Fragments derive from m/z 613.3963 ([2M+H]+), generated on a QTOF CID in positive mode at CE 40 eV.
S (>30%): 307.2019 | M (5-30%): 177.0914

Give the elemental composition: C17H26N2O3. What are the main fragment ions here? 307.2019 C17H27N2O3+, 177.0914 C11H13O2+. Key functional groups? amide, alcohol, tertiary amine, benzene ring, pyrrolidine. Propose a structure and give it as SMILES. CC(C)COc1cccc(C(=O)N2CC(O)C(N(C)C)C2)c1. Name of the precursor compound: (3S,4S)-4-(dimethylamino)-1-[3-(2-methylpropoxy)benzoyl]pyrrolidin-3-ol.
